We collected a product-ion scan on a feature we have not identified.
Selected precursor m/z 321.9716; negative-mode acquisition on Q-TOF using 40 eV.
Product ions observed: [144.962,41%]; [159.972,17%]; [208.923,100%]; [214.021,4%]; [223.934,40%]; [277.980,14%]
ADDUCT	[M-H]-
FORMULA	C11H11Cl2NO4S
SMILES	O=C(O)C1CCN(S(=O)(=O)c2cc(Cl)cc(Cl)c2)C1
